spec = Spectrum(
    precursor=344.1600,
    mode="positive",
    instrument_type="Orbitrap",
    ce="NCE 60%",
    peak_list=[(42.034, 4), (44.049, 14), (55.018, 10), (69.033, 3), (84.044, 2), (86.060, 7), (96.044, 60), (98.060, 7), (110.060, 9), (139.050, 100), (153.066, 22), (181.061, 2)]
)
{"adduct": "[M+H]+", "formula": "C18H21N3O4", "smiles": "Cc1[nH]c(=O)[nH]c(=O)c1CCC(=O)N1CCOCC1c1ccccc1"}
